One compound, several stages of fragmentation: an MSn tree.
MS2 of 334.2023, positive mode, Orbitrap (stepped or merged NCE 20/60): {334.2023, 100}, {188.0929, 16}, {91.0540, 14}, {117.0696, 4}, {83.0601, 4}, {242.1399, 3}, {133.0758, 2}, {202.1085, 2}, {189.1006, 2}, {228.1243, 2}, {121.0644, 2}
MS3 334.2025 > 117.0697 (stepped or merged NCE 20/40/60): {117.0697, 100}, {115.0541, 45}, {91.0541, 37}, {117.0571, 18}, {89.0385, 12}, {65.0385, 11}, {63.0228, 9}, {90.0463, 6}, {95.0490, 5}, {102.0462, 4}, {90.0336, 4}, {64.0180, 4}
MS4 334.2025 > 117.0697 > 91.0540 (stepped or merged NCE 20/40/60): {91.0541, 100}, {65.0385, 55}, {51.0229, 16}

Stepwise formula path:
C20H24N5+ -(C11H15N5)-> C9H9+ -(C2H2)-> C7H7+
adduct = [M+H]+
formula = C20H23N5
name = 4-(4-benzylpiperidin-1-yl)-6-(4-methyl-1H-pyrazol-1-yl)pyrimidine
smiles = c1cccc(CC2CCN(c3cc(-n4cc(C)cn4)ncn3)CC2)c1
